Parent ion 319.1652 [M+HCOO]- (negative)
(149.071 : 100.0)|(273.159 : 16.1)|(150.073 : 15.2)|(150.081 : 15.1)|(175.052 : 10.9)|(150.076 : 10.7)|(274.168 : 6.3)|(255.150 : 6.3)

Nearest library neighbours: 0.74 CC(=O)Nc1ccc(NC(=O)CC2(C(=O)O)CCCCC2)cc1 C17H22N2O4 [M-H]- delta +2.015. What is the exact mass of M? 274.1681. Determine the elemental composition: C16H22N2O2. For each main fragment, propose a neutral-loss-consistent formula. 274.168 C16H22N2O2-; 273.159 C16H21N2O2-; 175.052 C9H7N2O2-; 150.081 C8H10N2O-; 149.071 C8H9N2O-. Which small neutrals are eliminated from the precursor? CH2O2 (formic acid from the adduct) to 273.159. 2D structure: Cc1ccc(C(N)=O)cc1NC(=O)C1C(C)(C)C1(C)C. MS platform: Bruker timsTOF Pro 2. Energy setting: 40 eV. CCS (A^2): 180.2.
